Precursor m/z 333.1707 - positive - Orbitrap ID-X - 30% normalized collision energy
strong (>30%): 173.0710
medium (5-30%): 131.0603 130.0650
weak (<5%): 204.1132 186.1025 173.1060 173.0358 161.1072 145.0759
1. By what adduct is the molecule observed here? [M+H]+
2. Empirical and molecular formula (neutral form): C20H20N4O
3. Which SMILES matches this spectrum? CC(c1cccc(C#N)c1)N(C)C(=O)CCc1[nH]nc2ccccc12
